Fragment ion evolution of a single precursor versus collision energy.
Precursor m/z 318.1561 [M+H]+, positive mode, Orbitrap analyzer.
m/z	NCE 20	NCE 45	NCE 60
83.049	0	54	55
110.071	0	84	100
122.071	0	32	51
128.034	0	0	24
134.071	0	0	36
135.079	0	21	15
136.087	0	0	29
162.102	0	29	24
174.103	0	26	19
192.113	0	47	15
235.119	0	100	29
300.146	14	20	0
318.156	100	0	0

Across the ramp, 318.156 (C15H20N5O3+) is the base peak at the low end and 110.071 (C5H8N3+) at the high end.
1. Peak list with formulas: 300.146 C15H18N5O2+; 235.119 C11H15N4O2+; 192.113 C10H14N3O+; 174.103 C10H12N3+; 162.102 C9H12N3+; 136.087 C7H10N3+; 135.079 C7H9N3+; 134.071 C7H8N3+
2. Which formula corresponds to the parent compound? C15H19N5O3
3. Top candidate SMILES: Cc1nccc(NC2COCCC2NC(=O)c2cc(C)on2)n1
4. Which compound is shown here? 5-methyl-N-[(3S,4S)-3-[(2-methylpyrimidin-4-yl)amino]oxan-4-yl]-1,2-oxazole-3-carboxamide
